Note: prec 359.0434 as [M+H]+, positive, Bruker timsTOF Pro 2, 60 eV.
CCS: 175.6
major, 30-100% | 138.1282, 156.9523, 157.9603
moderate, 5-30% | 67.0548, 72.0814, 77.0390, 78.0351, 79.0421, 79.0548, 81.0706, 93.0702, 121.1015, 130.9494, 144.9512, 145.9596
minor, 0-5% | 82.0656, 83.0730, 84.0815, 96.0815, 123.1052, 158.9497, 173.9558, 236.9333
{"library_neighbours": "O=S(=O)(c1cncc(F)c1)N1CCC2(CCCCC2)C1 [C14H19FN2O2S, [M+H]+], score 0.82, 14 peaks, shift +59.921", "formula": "C14H19BrN2O2S", "rdbe": "6", "name": "3-bromo-5-({3,3-dimethyl-octahydrocyclopenta[b]pyrrol-1-yl}sulfonyl)pyridine", "smiles": "CC1(C)CN(S(=O)(=O)c2cncc(Br)c2)C2CCCC21"}
